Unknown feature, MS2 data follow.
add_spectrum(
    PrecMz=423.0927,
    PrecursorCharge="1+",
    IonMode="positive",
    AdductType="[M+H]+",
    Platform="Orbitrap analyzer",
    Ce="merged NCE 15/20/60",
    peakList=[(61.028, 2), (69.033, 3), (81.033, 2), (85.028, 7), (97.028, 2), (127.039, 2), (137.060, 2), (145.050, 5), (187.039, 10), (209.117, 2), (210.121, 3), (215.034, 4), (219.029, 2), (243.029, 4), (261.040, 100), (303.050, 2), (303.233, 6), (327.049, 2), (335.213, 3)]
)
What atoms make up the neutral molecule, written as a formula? C19H18O11. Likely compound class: Organoheterocyclic compounds > Benzopyrans > 1-benzopyrans. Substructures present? phenol, alcohol, glycoside, benzene ring. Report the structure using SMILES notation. O=c1c2c(O)cc(OC3OC(CO)C(O)C(O)C3O)cc2oc2c(O)ccc(O)c12.
